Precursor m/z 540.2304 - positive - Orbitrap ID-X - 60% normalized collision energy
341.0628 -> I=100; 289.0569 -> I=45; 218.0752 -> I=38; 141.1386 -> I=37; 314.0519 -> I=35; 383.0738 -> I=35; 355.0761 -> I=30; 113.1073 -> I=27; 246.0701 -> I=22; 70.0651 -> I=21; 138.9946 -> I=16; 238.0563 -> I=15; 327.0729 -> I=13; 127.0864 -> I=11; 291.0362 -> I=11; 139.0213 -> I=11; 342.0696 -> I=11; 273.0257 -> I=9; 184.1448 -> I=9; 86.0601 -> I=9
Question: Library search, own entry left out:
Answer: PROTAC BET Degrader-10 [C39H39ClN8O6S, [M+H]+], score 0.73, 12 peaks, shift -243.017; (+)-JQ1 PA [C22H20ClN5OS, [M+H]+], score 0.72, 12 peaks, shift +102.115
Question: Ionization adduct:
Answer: [M+H]+
Question: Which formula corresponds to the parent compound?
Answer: C27H34ClN7OS
Question: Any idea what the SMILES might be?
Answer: Cc1sc2c(c1C)C(c1ccc(Cl)cc1)=NC(CC(=O)NCCCN1CCN(C)CC1)c1nnc(C)n1-2
Question: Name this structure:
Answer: JQ-35, (S)-
